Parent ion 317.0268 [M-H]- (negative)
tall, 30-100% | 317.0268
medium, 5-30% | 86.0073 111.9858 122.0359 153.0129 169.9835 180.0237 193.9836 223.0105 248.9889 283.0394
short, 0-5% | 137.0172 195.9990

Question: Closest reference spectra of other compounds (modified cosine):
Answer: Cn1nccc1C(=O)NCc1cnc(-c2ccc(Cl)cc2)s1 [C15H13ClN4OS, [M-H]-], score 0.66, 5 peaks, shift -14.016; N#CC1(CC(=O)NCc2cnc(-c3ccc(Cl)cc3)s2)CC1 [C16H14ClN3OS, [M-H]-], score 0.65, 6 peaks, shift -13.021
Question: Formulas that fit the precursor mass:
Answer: C14H11ClN4OS (-0.4 ppm), C11H6N6O6 (-2.5 ppm), C8H13ClF2N4O3S (-7.6 ppm), C9H13F2O8P (+7.8 ppm); 89 CHNOPSFCl formulas within 10 ppm
Question: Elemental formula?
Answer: C14H11ClN4OS
Question: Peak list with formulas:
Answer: 248.9889 C11H6ClN2OS-, 223.0105 C10H8ClN2S-, 193.9836 C9H5ClNS-, 122.0359 C5H4N3O-, 86.0073 C3H4NS-
Question: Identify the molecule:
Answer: N-{[2-(4-chlorophenyl)-1,3-thiazol-5-yl]methyl}-1H-pyrazole-3-carboxamide
Question: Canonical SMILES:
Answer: c1cc(Cl)ccc1-c1ncc(CNC(=O)c2cc[nH]n2)s1
Question: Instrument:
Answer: Bruker timsTOF Pro 2
Question: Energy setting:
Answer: 20/40/60 eV combined
Question: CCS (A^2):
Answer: 178.6
